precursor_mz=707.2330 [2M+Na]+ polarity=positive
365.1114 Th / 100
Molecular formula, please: C18H18N2O5
Calculate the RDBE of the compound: 11
Which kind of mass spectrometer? Bruker timsTOF Pro 2
Collision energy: 40 eV
CCS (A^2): 257.2
